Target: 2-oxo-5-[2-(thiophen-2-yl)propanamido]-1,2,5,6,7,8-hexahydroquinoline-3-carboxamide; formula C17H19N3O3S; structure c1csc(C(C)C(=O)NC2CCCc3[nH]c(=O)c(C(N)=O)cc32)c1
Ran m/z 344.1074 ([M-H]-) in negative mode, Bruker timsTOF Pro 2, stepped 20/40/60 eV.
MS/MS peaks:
344.1078;5%
189.0665;100%
171.0562;10%
146.0620;16%
144.0446;5%
